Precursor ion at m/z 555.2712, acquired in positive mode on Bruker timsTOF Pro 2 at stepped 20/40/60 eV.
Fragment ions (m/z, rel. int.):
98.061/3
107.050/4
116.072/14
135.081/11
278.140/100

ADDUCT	[2M+H]+
FORMULA	C15H19NO4
DIAGNOSTIC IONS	107.050 = hydroxybenzyl
SMILES	c1cc(CC(=O)N2CCC(C(=O)O)C2)ccc1OCC
